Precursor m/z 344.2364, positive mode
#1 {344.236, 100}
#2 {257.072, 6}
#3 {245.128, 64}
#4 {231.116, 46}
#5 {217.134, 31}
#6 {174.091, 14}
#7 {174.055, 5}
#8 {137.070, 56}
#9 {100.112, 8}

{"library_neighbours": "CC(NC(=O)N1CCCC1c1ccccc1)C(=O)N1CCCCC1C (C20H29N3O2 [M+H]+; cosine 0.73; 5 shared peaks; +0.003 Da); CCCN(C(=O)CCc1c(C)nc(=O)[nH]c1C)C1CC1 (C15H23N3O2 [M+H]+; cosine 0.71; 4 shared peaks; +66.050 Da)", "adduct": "[M+H]+", "neutral_mass": "343.2293", "formula": "C17H33N3O2S", "fragments": "231.116 C10H19N2O2S+; 100.112 C6H14N+", "instrument": "Orbitrap ID-X", "collision_energy": "NCE 20"}
